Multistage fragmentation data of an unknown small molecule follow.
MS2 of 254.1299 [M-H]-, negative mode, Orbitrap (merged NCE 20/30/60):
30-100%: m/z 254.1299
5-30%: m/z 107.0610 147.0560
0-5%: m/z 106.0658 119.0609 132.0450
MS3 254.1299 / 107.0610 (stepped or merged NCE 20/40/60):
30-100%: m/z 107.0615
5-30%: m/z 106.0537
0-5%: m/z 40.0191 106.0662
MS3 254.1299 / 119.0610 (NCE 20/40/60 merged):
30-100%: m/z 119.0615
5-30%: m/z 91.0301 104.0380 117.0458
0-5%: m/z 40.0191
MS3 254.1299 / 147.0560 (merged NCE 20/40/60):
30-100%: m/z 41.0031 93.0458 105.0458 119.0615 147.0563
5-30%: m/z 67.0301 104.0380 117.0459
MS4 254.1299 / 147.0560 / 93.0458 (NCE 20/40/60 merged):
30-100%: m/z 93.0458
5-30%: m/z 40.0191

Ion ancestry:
C15H16N3O-, minus C9H9NO gives C6H7N2-
C15H16N3O-, minus C8H9NO gives C7H7N2-
C15H16N3O-, minus C7H9N gives C8H7N2O-, minus C3H2O gives C5H5N2-
formula	C15H17N3O
smiles	Cc1ccccc1NC(=O)Cn1ccnc1C1CC1
name	2-(2-cyclopropyl-1H-imidazol-1-yl)-N-(2-methylphenyl)acetamide
